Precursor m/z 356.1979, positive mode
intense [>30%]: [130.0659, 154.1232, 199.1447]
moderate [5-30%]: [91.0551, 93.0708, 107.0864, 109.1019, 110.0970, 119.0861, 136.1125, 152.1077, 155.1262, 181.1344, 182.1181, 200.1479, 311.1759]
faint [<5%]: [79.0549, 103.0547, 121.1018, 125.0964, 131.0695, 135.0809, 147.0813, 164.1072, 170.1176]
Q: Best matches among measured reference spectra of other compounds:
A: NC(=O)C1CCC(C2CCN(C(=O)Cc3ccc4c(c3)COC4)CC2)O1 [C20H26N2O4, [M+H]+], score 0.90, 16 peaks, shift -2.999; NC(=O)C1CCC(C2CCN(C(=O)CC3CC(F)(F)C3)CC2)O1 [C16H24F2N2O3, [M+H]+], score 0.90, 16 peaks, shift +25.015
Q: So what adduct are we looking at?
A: [M+H]+
Q: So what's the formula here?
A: C20H25N3O3
Q: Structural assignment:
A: C1(C(N)=O)CCC(C2CCN(C(=O)CCc3ccc(C#N)cc3)CC2)O1
Q: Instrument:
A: Bruker timsTOF Pro 2
Q: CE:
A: 40 eV
Q: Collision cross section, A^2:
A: 179.2
